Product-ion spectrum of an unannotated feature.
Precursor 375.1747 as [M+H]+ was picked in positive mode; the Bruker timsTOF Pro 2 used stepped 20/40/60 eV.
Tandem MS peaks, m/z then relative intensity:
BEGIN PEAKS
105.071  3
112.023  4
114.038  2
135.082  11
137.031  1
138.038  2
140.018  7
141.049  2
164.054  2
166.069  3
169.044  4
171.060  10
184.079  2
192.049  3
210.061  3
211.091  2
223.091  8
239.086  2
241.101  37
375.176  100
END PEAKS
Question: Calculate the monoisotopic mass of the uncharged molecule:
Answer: 374.1664
Question: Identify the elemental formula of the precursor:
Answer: C20H27N2O3S+
Question: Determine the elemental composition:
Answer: C20H26N2O3S
Question: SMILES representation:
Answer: COc1ccc(C(C)N(C)C(=O)c2sc(C3CCCOC3)nc2C)cc1
